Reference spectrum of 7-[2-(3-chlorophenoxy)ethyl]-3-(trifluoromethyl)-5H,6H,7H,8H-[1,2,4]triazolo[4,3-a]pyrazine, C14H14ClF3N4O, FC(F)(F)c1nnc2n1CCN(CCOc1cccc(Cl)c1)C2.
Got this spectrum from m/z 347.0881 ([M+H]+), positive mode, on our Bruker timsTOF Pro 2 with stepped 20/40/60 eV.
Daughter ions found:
347.090 999 C14H15ClF3N4O+
219.086 145 C8H10F3N4+
91.055 101
210.069 97 C11H13ClNO+
155.026 64 C8H8ClO+
191.055 51 C6H6F3N4+
120.057 45
111.000 43
139.032 37
82.066 33 C5H8N+
192.065 31
